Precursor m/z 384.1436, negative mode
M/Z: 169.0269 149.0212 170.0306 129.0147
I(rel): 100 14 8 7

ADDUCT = [M+HCOO]-
FORMULA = C18H20F3NO2
FRAGMENTS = 169.0269 C9H4F3-, 149.0212 C9H3F2-, 129.0147 C9H2F-
NAME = 2-(oxan-4-yl)-N-{3-[4-(trifluoromethyl)phenyl]prop-2-yn-1-yl}propanamide
SMILES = C(#CCNC(=O)C(C)C1CCOCC1)c1ccc(C(F)(F)F)cc1
INSTRUMENT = Bruker timsTOF Pro 2
COLLISION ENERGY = 60 eV
CCS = 205.1
